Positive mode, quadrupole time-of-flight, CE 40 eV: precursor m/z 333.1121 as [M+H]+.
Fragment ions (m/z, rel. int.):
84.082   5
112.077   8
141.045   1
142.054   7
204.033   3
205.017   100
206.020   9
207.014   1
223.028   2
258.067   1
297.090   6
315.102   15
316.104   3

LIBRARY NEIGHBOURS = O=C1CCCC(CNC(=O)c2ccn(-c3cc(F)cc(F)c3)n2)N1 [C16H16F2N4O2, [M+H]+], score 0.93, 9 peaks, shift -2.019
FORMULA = C16H17ClN4O2
FRAGMENTS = 315.102 C16H16ClN4O+, 205.017 C10H6ClN2O+, 112.077 C6H10NO+, 84.082 C5H10N+
DIAGNOSTIC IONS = 84.082 = tetrahydropyridinium (piperidine type)
SMILES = Clc1ccccc1-n1ccc(C(=O)NCC2CCCC(=O)N2)n1
